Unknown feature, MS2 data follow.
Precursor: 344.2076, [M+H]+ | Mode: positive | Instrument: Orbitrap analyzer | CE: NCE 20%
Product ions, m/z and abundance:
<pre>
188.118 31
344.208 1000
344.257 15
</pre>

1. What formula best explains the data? C18H25N5O2
2. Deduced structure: CCCCN(C)C(=O)c1nc(-c2ccnc(N3CCCCC3)c2)no1
3. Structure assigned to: N-BUTYL-N-METHYL-3-[2-(PIPERIDIN-1-YL)PYRIDIN-4-YL]-1,2,4-OXADIAZOLE-5-CARBOXAMIDE
